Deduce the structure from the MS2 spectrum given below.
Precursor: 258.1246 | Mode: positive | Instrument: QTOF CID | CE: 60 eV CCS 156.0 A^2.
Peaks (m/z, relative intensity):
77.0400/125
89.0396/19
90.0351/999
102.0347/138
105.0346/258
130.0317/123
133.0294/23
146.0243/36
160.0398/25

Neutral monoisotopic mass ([M+H]+): 258.1246 - 1.0073 = 257.1173 Da
Formula: C14H15N3O2, +3.5 ppm, RDBE 9 (one of 17 candidates at 10 ppm).
Top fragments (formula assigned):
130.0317 C8H4NO+, loss of C6H12N2O
105.0346 C7H5O+, loss of C7H11N3O; benzoyl
102.0347 C7H4N+, loss of C7H12N2O2
90.0351 C6H4N+, loss of C8H12N2O2
77.0400 C6H5+, loss of C8H11N3O2; phenyl
Q: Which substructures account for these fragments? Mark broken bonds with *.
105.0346 *C(=O)c1ccccc1*
77.0400 *c1ccccc1*
Taken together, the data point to Cc1nnc(-c2ccccc2C(=O)N2CCCC2)o1 (C14H15N3O2).
